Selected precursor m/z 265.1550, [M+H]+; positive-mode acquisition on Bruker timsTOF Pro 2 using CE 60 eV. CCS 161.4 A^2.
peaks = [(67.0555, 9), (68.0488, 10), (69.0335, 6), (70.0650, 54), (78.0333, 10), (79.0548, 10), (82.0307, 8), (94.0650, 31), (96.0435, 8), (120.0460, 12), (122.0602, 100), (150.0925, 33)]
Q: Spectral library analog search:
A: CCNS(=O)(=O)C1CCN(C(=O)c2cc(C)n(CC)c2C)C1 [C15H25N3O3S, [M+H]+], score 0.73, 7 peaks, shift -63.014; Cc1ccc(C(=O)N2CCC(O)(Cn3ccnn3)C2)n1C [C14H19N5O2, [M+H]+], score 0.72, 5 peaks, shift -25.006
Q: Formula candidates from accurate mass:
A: C14H20N2O3 (+1.3 ppm), C12H22F2N2S (+2.1 ppm), C13H25ClO3 (-5.7 ppm), C14H20F4 (-9.0 ppm); 12 CHNOPSFCl formulas within 10 ppm
Q: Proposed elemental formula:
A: C14H20N2O3
Q: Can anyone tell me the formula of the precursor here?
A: C14H21N2O3+
Q: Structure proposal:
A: CCn1c(C)cc(C(=O)N2CCC(C(=O)O)C2)c1C
